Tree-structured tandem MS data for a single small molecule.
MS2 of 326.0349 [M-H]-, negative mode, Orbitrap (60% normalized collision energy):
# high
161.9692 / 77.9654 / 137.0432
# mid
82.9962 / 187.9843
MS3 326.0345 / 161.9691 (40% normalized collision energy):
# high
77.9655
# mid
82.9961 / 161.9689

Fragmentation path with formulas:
C14H16NO2S3-, minus C10H12S gives C4H4NO2S2-
{"formula": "C14H17NO2S3", "smiles": "Cc1ccccc1CSCCNS(=O)(=O)c1cccs1"}
